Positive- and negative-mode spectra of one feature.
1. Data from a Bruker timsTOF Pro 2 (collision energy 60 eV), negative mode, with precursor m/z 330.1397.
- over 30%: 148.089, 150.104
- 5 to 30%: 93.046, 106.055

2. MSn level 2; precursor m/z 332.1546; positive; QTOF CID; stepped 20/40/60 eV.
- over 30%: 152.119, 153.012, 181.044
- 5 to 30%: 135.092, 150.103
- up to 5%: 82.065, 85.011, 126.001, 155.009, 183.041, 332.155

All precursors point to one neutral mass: 331.1470 from 330.1397 as [M-H]-; 331.1473 from 332.1546 as [M+H]+.
What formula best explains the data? C16H21N5OS
Fragment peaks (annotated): from the [M-H]- precursor, 150.104 C8H12N3-, 148.089 C8H10N3-, 106.055 C6H6N2-, 93.046 C5H5N2-
Assigned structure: O=C(Nc1nc(C2CCC2)cs1)N1CCC(c2ncc[nH]2)CC1
Exam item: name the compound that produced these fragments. N-(4-cyclobutyl-1,3-thiazol-2-yl)-4-(1H-imidazol-2-yl)piperidine-1-carboxamide
